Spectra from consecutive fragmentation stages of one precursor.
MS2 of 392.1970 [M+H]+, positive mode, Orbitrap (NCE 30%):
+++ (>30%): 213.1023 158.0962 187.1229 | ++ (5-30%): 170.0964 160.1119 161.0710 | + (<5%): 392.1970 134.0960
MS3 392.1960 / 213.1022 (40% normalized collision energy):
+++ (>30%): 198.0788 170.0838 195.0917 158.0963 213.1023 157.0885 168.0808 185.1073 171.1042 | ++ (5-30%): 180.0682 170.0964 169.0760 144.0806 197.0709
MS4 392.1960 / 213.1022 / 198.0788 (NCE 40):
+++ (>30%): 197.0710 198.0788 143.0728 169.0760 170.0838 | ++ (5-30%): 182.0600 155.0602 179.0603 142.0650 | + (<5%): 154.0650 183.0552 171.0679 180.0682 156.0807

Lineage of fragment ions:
C23H26N3O3+, minus C10H13NO2 gives C13H13N2O+, minus CH3 gives C12H10N2O+
{"formula": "C23H25N3O3", "name": "ETHYL 2-(4-{[(1-METHYL-1,3,4,6-TETRAHYDRO-5H-AZEPINO[5,4,3-CD]INDOL-5-YL)CARBONYL]AMINO}PHENYL)ACETATE", "smiles": "CCOC(=O)Cc1ccc(NC(=O)N2CCc3cn(C)c4cccc(c34)C2)cc1"}
